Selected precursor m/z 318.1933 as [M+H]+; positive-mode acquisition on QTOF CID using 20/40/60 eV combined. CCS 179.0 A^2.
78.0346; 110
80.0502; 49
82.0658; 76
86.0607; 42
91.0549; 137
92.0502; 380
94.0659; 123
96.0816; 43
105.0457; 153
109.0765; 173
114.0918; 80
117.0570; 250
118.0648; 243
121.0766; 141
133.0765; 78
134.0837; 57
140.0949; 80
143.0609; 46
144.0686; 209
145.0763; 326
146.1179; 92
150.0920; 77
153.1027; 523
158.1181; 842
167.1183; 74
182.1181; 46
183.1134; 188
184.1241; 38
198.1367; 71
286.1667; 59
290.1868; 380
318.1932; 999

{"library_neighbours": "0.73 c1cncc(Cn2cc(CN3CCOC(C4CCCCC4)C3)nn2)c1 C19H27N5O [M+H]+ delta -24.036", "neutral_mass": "317.1852", "candidate_formulas": "C16H23N5O2 (+2.7 ppm), C13H27ClF3N3 (+4.6 ppm), C11H23F4N5O (+6.8 ppm), C13H27N5O2S (-8.0 ppm), C13H24F5N3 (-9.5 ppm); 15 CHNOPSFCl formulas within 10 ppm", "formula": "C16H23N5O2", "fragments": "158.1181 C8H16NO2+; 94.0659 C6H8N+; 92.0502 C6H6N+", "smiles": "n1nc(CN2CC(OC)CC2COC)cn1Cc1cccnc1"}
